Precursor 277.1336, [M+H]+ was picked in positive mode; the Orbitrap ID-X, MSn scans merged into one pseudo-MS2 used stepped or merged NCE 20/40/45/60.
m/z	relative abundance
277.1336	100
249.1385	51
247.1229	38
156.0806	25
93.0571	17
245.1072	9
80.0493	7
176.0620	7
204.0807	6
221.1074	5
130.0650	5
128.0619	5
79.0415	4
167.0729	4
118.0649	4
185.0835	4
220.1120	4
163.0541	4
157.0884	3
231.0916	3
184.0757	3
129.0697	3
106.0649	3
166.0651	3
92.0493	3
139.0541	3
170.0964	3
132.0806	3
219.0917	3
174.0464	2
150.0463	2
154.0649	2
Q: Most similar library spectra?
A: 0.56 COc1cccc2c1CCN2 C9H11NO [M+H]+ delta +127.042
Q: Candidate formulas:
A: C18H16N2O (+0.2 ppm), C12H21ClF4 (-1.7 ppm), C6H19F2N6O2P (-4.3 ppm); 10 CHNOPSFCl formulas within 5 ppm
Q: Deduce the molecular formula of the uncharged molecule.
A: C18H16N2O
Q: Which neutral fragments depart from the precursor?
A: CO (carbon monoxide) to 249.1385, CH2O (formaldehyde) to 247.1229
Q: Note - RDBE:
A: 12
Q: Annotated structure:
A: O=C1C(=Cc2ccncc2)CCCC1=Cc1ccncc1
Q: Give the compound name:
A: SC66
